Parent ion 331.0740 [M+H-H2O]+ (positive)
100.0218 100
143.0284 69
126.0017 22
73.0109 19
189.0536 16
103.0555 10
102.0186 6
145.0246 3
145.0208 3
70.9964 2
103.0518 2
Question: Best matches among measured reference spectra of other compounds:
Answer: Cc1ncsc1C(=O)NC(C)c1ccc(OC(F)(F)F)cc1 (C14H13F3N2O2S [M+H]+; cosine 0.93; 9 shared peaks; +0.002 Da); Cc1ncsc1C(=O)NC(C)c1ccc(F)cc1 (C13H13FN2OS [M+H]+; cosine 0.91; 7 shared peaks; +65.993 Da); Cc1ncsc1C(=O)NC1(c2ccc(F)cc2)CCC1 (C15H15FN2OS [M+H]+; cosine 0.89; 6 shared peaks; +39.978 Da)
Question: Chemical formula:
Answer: C16H16N2O5S
Question: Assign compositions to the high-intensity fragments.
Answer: 143.0284 C5H7N2OS+, 126.0017 C5H4NOS+, 103.0555 C8H7+, 102.0186 C3H4NO3+, 100.0218 C4H6NS+
Question: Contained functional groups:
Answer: carboxylic acid; amide; methoxy; benzene ring; thiazole
Question: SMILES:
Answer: COCc1nc(C(=O)NC(C(=O)O)c2ccc3c(c2)CCO3)cs1
Question: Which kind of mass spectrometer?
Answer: Bruker timsTOF Pro 2
Question: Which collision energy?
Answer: 40 eV
Question: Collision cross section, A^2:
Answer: 179.4
